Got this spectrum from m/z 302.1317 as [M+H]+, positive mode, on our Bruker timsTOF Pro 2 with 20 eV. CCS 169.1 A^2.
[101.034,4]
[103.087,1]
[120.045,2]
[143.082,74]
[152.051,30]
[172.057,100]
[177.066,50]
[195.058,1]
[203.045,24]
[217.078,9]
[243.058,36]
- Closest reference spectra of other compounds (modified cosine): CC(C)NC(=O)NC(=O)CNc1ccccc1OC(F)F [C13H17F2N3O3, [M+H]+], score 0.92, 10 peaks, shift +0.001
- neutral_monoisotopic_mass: 301.1238
- Possible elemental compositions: C10H18F3N3O4 (-1.7 ppm), C13H17F2N3O3 (+2.1 ppm), C12H19N3O6 (-9.8 ppm); 32 CHNOPSFCl formulas within 10 ppm
- Provide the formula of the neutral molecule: C13H17F2N3O3
- Exercise: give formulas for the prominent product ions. 243.058 C10H9F2N2O3+, 217.078 C9H11F2N2O2+, 203.045 C10H7N2O3+, 177.066 C9H9N2O2+, 172.057 C8H8F2NO+, 152.051 C8H7FNO+, 143.082 C6H11N2O2+, 101.034 C3H5N2O2+
- Substructures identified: amide, imide, aniline nitrogen, urea, benzene ring
- Resolved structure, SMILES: CCCNC(=O)NC(=O)CNc1ccccc1OC(F)F
